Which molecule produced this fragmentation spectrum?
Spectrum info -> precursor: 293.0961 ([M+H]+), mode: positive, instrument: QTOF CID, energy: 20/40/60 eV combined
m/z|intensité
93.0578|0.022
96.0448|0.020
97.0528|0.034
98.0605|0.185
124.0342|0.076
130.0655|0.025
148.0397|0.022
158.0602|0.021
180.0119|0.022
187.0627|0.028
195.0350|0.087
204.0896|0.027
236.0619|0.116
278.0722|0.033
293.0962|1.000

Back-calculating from [M+H]+, 293.0961 - 1.0073 yields a neutral mass of 292.0888 Da.
10 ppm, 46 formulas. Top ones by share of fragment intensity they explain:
C12H10F2N6O +1.4 ppm, 59%
C14H16N2O3S +2.3 ppm, 95%
C9H17ClN6OS +5.2 ppm, 92%
C8H17N6O2PS +5.8 ppm, 92%
Result: C14H16N2O3S explains the most MS/MS signal at +2.3 ppm, RDBE 8.
Main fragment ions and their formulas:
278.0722 C13H14N2O3S+, loss of a methyl radical (CH3)
236.0619 C11H12N2O2S+, loss of C3H5O
195.0350 C9H9NO2S+, loss of C5H8NO
124.0342 C7H8S+, loss of C7H9N2O3
98.0605 C5H8NO+, loss of C9H9NO2S
97.0528 C5H7NO+, loss of C9H10NO2S
Bond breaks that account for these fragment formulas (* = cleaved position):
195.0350 *C(=O)Nc1ccc(SC)cc1OC
124.0342 *c1ccc(SC)cc1*
98.0605 *c1oc(C)nc1C
97.0528 *c1oc(C)nc1C
Answer: C14H16N2O3S, COc1cc(SC)ccc1NC(=O)c1oc(C)nc1C
